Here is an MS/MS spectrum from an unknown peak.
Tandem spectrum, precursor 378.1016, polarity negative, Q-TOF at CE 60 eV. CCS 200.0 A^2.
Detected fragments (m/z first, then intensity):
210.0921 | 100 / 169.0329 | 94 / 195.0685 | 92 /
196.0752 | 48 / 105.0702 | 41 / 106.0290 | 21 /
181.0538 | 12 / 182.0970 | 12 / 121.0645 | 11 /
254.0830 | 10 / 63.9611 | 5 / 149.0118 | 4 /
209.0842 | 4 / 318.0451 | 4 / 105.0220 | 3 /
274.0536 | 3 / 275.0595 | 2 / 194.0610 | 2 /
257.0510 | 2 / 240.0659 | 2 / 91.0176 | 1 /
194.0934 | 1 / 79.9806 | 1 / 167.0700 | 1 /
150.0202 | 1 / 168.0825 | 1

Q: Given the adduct [M-H]-, what is the neutral mass? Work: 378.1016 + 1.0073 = 379.1089 Da.
Taking C18H21NO6S from the 125 candidates at 10 ppm (-0.2 ppm error, RDBE 9).
Candidate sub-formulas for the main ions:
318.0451 C15H12NO5S-, loss of C3H8O
169.0329 C8H9O2S-, loss of C10H11NO4
149.0118 C7H3NO3-, loss of C11H17O3S
121.0645 C8H9O-, loss of C10H11NO5S
106.0290 C6H4NO-, loss of C12H16O5S
105.0702 C8H9-, loss of C10H11NO6S
63.9611 O2S-, loss of C18H20NO4
Fragmentation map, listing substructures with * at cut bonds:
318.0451 *Oc1cc(C(=O)O)ccc1NS(=O)(=O)c1ccc(CC)cc1
169.0329 *S(=O)(=O)c1ccc(CC)cc1
149.0118 *Nc1ccc(C(=O)O)cc1O*
105.0702 *c1ccc(CC)cc1
Everything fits CCc1ccc(S(=O)(=O)Nc2ccc(C(=O)O)cc2OCCCO)cc1, a C18H21NO6S molecule.
